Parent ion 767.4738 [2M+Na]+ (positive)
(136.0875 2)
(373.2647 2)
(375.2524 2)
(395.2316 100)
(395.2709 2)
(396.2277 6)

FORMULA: C22H32N2O3
FRAGMENTS: 395.2316 C22H32N2NaO3+
INSTRUMENT: Bruker timsTOF Pro 2
COLLISION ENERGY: 60 eV
CCS: 283.3
